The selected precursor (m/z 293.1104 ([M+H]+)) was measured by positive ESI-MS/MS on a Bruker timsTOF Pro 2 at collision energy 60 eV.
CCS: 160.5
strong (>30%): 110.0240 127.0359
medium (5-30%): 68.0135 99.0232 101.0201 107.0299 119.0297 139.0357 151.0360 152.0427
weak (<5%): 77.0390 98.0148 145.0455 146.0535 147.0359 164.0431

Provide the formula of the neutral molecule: C15H14F2N2O2. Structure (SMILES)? n1coc(C)c1C(=O)NCC1(c2ccc(F)cc2F)CC1.
